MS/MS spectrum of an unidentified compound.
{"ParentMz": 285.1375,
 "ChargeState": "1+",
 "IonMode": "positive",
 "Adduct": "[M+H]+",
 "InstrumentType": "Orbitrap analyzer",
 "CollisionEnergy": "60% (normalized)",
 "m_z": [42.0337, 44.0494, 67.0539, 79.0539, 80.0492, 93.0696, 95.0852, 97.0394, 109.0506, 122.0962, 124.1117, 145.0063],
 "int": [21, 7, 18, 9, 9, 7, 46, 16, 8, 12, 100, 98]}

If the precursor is [M+H]+, then M = 285.1375 - 1.0073 = 284.1302 Da.
The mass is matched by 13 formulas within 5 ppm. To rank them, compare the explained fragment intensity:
C12H20N4O2S -1.7 ppm, 100%
C14H21ClN2O2 +3.8 ppm, 70%
C13H21N2O3P +4.4 ppm, 70%
C10H14F2N8 -2.6 ppm, 68%
C20H16N2 -4.0 ppm, 65%
For C12H20N4O2S, m/z 145.0063 corresponds to C4H5N2O2S+; C14H21ClN2O2 offers no such fragment.
Given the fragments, C12H20N4O2S is the most plausible formula (-1.7 ppm; RDBE 5).
MS2 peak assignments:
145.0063 C4H5N2O2S+, loss of C8H16N2
124.1117 C8H14N+, loss of C4H7N3O2S
122.0962 C8H12N+, loss of C4H9N3O2S
95.0852 C7H11+, loss of C5H10N4O2S
80.0492 C5H6N+, loss of C7H15N3O2S
67.0539 C5H7+, loss of C7H14N4O2S
42.0337 C2H4N+, loss of C10H17N3O2S
Structure: Cc1[nH]ncc1S(=O)(=O)N1CC2CCCC(N)C2C1 (C12H20N4O2S).
The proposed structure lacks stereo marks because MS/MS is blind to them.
